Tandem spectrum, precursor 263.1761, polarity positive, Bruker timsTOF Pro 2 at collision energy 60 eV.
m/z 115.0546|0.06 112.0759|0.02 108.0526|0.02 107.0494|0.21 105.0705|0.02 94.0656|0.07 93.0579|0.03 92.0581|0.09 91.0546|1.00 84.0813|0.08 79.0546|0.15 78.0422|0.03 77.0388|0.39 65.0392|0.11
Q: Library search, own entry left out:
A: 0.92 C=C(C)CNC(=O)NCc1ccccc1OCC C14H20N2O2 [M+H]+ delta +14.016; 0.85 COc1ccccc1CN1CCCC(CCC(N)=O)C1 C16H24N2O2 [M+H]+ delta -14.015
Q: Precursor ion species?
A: [M+H]+
Q: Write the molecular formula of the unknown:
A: C15H22N2O2
Q: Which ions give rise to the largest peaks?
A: 107.0494 C7H7O+; 91.0546 C7H7+; 77.0388 C6H5+
Q: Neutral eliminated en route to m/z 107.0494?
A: C8H16N2O
Q: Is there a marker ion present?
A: 91.0546 = benzyl/tropylium, 84.0813 = tetrahydropyridinium (piperidine type), 77.0388 = phenyl
Q: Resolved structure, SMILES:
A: CCOc1ccccc1CNC(=O)C1CCNCC1
